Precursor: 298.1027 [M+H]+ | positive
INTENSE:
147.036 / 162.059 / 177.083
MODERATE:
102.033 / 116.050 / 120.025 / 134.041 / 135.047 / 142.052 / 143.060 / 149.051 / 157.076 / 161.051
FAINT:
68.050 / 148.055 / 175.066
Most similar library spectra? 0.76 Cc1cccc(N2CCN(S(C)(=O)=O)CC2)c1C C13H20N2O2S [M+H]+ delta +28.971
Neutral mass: 297.0947
Determine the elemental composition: C13H16FN3O2S
What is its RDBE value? 7
Propose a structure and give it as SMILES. CS(=O)(=O)N1CCCN(c2ccc(C#N)cc2F)CC1
Which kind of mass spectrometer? Bruker timsTOF Pro 2
Energy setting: 60 eV
CCS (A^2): 162.9
